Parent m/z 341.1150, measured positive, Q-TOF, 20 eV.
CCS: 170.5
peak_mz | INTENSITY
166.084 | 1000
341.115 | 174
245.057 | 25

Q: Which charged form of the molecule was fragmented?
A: [M+H]+
Q: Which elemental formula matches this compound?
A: C13H19F3N2O3S
Q: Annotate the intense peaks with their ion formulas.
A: 166.084 C7H11F3N+
Q: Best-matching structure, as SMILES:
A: Cc1cc(S(=O)(=O)NC2CCN(CC(F)(F)F)CC2)c(C)o1
Q: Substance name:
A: 2,5-dimethyl-N-[1-(2,2,2-trifluoroethyl)piperidin-4-yl]furan-3-sulfonamide
